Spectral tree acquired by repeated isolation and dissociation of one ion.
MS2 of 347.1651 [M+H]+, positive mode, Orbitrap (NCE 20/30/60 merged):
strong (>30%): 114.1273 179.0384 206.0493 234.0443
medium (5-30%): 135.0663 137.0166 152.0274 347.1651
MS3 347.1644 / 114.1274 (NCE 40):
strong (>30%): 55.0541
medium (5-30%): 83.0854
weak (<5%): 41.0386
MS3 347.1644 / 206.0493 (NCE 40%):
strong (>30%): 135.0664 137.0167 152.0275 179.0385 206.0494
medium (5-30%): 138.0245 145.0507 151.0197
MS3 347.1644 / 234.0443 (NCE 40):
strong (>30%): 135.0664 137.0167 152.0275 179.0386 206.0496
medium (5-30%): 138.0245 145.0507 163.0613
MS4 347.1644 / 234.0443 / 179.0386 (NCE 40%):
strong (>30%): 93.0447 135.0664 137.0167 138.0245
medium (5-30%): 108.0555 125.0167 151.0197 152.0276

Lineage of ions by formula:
C16H23N6OS+, minus C9H7N5OS gives C7H16N+
C16H23N6OS+, minus C8H15NO gives C8H8N5S+
C16H23N6OS+, minus C7H15N gives C9H8N5OS+, minus C2HNO gives C7H7N4S+
1. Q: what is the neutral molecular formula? C16H22N6OS
2. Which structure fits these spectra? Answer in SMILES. CN(C1CCCCC1)C(c1cnn(C)c1)c1sc2ncnn2c1O
